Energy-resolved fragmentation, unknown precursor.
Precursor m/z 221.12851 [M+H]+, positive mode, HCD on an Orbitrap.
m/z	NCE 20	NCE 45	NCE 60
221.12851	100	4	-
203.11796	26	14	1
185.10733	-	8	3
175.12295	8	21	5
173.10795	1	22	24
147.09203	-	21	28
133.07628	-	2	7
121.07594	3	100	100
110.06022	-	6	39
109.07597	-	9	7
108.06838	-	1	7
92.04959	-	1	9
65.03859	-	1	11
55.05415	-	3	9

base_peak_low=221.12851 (C12H17N2O2+); base_peak_high=121.07594 (C7H9N2+)
Q: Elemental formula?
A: C12H16N2O2
Q: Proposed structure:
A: c1cc(N2CCC(C(=O)O)CC2)ncc1C
